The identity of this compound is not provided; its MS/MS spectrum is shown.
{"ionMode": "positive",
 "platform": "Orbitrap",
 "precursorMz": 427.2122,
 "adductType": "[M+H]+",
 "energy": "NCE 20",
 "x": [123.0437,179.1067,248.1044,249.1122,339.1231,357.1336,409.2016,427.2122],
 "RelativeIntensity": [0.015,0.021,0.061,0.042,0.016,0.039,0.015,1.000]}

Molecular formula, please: C25H30O6
Structure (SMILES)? c12c(Oc3c(O)cc(O)cc3CCCCC)cc(O)cc1cc(CCCCC)oc2=O
